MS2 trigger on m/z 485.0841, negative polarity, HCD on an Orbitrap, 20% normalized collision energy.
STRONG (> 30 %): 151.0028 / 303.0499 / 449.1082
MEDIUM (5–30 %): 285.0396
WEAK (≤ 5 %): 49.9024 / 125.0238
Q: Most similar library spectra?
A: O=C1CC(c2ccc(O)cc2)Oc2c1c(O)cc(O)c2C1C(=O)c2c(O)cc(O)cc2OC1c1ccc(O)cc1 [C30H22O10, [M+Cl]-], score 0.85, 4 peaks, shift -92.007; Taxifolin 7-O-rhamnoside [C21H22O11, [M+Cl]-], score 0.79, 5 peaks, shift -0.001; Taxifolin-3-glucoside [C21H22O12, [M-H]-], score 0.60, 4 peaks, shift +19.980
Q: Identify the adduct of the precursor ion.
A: [M+Cl]-
Q: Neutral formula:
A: C21H22O11
Q: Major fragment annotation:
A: 449.1082 C21H21O11-; 285.0396 C15H9O6-; 151.0028 C7H3O4-; 125.0238 C6H5O3-
Q: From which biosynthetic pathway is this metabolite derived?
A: Shikimates and Phenylpropanoids > Flavonoids > Dihydroflavonols
Q: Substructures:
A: ketone; phenol; alcohol; glycoside; benzene ring
Q: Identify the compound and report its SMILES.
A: CC1OC(OC2C(=O)c3c(O)cc(O)cc3OC2c2ccc(O)c(O)c2)C(O)C(O)C1O
Q: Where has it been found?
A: Smilax glabra, Vitis vinifera, Hypericum perforatum, Engelhardia roxburghiana and others
